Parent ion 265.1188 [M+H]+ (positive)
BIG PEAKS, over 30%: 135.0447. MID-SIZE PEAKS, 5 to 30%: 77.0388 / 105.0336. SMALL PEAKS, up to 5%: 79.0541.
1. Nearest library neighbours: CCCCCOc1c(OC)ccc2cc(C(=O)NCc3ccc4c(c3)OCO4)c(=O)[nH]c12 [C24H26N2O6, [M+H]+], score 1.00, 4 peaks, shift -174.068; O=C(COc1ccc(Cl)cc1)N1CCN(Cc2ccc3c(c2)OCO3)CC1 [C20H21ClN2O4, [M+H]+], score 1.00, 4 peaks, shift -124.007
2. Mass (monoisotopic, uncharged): 264.1110
3. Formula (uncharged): C13H16N2O4
4. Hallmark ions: 135.0447 = methylenedioxybenzyl or methoxybenzoyl, 77.0388 = phenyl
5. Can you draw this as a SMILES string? O1COc2cc(CNC(=O)C3CNCCO3)ccc21
6. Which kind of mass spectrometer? Bruker timsTOF Pro 2
7. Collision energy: 40 eV
8. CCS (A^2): 164.6
